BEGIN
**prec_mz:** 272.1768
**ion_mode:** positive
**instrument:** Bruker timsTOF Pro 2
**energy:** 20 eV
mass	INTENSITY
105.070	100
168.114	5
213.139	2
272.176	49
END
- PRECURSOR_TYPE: [M+H]+
- Possible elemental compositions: C14H26NO2P (-2.2 ppm), C15H26ClNO (-2.8 ppm), C16H21N3O (+3.9 ppm), C11H21F4N3 (+8.7 ppm), C9H18FN9 (+9.6 ppm); 9 CHNOPSFCl formulas within 10 ppm
- Which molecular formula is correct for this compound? C16H21N3O
- SMILES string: n1c(C)c(CCC(N)=O)c(C)n1Cc1ccc(C)cc1
